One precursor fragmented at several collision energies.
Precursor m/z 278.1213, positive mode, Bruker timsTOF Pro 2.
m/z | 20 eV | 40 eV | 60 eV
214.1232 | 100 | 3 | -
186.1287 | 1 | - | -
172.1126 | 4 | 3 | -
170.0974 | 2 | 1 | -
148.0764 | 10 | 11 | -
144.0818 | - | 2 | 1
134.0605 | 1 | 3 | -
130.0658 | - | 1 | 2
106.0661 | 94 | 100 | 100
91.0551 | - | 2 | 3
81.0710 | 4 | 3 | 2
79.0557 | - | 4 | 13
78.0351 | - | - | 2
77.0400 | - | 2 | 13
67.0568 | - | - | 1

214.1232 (C14H16NO+) rules the low-energy spectrum, and 106.0661 (C7H8N+) rules the high-energy one.
1. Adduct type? [M+H]+
2. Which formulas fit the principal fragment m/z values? 214.1232 C14H16NO+; 148.0764 C9H10NO+; 106.0661 C7H8N+; 79.0557 C6H7+; 77.0400 C6H5+
3. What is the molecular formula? C15H19NO2S
4. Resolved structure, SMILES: CS(=O)Cc1ccccc1NC(=O)CC1C=CCC1
5. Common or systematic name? 2-(cyclopent-2-en-1-yl)-N-[2-(methanesulfinylmethyl)phenyl]acetamide
